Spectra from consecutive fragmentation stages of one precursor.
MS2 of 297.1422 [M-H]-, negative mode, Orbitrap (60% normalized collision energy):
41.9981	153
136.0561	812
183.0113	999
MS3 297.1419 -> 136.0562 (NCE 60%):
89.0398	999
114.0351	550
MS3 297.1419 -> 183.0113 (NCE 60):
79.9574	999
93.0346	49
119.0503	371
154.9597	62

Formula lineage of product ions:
C15H19F2N2O2- -(C7H12FNO2)-> C8H7FN-
{"formula": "C15H20F2N2O2", "smiles": "CC1(C)OCCC1NC(=O)NCc1ccc(C(F)F)cc1"}
